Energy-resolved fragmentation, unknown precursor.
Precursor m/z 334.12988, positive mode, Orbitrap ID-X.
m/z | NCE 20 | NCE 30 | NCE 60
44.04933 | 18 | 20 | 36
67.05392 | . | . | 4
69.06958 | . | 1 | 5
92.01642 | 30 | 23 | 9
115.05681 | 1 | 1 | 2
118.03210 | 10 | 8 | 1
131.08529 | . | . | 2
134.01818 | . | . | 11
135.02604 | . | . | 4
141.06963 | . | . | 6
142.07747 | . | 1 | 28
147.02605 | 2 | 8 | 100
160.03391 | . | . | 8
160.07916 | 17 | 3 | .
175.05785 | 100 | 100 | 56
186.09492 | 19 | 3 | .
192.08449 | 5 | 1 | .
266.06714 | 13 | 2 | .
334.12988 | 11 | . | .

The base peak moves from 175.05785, C11H11S+, at the lowest energy to 147.02605, C9H7S+, at the highest.
1. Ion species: [M+H]+
2. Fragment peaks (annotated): 266.06714 C13H16NOS2+, 186.09492 C9H16NOS+, 175.05785 C11H11S+, 160.07916 C7H14NOS+, 147.02605 C9H7S+, 134.01818 C8H6S+, 118.03210 C4H8NOS+, 92.01642 C2H6NOS+
3. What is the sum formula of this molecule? C18H23NOS2
4. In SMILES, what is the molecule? c1sc2ccccc2c1CC(C)NC(=O)CSC1CCCC1
